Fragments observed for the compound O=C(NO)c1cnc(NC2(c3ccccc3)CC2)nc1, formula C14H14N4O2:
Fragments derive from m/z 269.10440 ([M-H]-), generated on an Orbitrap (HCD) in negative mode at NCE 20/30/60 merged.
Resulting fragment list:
41.99811, 7; 57.99294, 65; 108.04371, 7; 152.03357, 3; 157.07666, 3; 269.10347, 100
